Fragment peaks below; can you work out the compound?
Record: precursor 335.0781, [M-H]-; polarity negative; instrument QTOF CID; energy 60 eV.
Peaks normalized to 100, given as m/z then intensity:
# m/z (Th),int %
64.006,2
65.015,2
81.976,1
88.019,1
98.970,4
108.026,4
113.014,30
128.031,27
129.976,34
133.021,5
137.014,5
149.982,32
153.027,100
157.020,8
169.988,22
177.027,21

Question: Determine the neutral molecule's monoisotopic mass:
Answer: 336.0856
Question: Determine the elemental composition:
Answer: C15H14F2N4OS
Question: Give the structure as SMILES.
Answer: CC(C)(C#N)CNC(=O)c1csc(Nc2cc(F)cc(F)c2)n1
